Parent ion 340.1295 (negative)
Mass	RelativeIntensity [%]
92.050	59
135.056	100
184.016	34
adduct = [M+HCOO]-
neutral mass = 295.1321
candidate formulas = C10H14FN9O (+2.6 ppm), C17H17N3O2 (-2.6 ppm), C9H19ClFN7O (-3.6 ppm); 12 CHNOPSFCl formulas within 5 ppm
formula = C17H17N3O2
fragments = 135.056 C7H7N2O-; 92.050 C6H6N-
smiles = NC(=O)c1ccc(NC(=O)N2CCc3ccccc3C2)cc1
instrument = Orbitrap ID-X
collision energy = NCE 60
